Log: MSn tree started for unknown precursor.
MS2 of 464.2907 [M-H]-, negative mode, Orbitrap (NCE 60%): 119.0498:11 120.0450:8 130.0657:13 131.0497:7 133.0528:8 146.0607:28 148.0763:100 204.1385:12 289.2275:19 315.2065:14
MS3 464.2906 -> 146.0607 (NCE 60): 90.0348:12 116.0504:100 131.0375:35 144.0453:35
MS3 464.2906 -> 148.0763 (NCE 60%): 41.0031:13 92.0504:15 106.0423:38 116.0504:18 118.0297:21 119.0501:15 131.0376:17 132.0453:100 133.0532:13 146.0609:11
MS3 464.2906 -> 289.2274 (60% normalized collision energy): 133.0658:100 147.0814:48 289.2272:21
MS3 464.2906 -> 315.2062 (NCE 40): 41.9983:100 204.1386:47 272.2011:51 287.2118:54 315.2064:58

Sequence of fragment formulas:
C28H38N3O3- -(C19H30N2O2)-> C9H8NO-
C28H38N3O3- -(C19H28N2O2)-> C9H10NO-
C28H38N3O3- -(C10H9NO2)-> C18H29N2O-
C28H38N3O3- -(C9H11NO)-> C19H27N2O2-
Formula	C28H39N3O3
Class	Piperidines / Phenylpiperidines
Name	JDTic
Smiles	CC(C)C(CN1CCC(C)(c2cccc(O)c2)C(C)C1)NC(=O)C1Cc2ccc(O)cc2CN1
